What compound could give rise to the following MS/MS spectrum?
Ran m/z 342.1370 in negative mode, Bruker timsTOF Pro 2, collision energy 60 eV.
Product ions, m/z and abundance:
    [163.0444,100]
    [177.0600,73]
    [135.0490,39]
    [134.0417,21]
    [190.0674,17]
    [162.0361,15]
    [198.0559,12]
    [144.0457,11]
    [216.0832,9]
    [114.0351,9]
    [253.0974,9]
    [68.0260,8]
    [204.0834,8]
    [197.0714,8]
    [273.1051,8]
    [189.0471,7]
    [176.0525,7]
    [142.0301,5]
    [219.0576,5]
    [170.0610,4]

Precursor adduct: [M-H]-
What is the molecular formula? C17H18FN5O2
Give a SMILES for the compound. c1cnnn1CC1CCCN1C(=O)c1cc2c(cc1F)NC(=O)CC2
